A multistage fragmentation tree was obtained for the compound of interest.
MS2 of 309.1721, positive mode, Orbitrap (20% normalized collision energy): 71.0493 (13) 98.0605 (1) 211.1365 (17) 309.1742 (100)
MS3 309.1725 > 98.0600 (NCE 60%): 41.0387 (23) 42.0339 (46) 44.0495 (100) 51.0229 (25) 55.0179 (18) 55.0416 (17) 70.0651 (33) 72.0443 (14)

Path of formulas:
C15H22FN4O2+ -(C10H14FN3O)-> C5H8NO+
{"adduct": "[M+H]+", "formula": "C15H21FN4O2", "smiles": "CCc1ncnc(N2CCN(C(=O)C3CCCO3)CC2)c1F"}
